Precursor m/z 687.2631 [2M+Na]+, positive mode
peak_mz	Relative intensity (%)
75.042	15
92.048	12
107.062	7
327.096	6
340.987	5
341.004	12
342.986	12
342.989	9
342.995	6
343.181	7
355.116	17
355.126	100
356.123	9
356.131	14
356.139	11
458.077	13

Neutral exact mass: 332.1372
From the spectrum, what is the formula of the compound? C17H20N2O5
MS2 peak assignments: 355.126 C17H20N2NaO5+; 92.048 C6H6N+; 75.042 C3H7O2+
What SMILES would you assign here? CCOC(=O)C(C)NC(=O)c1ccc(CN2C(=O)CCC2=O)cc1
Instrument: Bruker timsTOF Pro 2
Energy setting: 60 eV
Collision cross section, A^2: 244.2
